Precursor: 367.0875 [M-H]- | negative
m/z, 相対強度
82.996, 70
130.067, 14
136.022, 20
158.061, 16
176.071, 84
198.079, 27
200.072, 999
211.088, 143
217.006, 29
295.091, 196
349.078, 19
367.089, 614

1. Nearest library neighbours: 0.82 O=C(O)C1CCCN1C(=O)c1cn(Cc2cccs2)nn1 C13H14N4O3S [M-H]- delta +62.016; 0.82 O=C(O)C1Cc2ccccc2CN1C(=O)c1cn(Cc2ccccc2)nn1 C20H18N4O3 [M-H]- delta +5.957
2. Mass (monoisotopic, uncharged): 368.0943
3. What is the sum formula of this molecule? C18H16N4O3S
4. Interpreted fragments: 176.071 C10H10NO2-; 82.996 C4H3S-
5. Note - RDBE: 13
6. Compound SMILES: O=C(O)C1Cc2ccccc2CN1C(=O)c1cn(Cc2cccs2)nn1
7. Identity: 2-{1-[(thiophen-2-yl)methyl]-1H-1,2,3-triazole-4-carbonyl}-1,2,3,4-tetrahydroisoquinoline-3-carboxylic acid
8. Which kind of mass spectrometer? Bruker timsTOF Pro 2
9. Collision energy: 20 eV
10. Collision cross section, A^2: 188.0
